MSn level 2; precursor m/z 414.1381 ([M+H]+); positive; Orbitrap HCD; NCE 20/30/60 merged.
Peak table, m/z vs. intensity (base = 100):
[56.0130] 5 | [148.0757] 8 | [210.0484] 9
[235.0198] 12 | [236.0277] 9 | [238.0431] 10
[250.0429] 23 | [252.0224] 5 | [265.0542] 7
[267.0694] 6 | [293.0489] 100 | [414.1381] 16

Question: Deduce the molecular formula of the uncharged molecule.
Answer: C22H21ClFN3O2
Question: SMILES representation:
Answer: c12c(F)c(Cl)ccc1c(=O)c1c(n2C)CCN(C(=O)Nc2cc(C)ccc2C)C1
